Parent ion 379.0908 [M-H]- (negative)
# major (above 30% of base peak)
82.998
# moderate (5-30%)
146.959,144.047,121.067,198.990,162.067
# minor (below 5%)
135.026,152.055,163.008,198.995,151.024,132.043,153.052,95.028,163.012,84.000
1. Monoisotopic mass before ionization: 380.0977
2. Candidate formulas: C22H18FO3P (+0.8 ppm), C16H20N4O3S2 (+1.0 ppm), C15H24O7S2 (+4.6 ppm), C16H14F6N2O2 (+5.6 ppm), C11H15ClF6N6 (+7.9 ppm); 167 CHNOPSFCl formulas within 10 ppm
3. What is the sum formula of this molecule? C16H20N4O3S2
4. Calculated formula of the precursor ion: C16H19N4O3S2-
5. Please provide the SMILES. CC1CC(NC(=O)Nc2cn(C)nc2C2CC2)c2ccsc2S1(=O)=O
6. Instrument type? Bruker timsTOF Pro 2
7. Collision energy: 40 eV
8. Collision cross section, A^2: 194.1
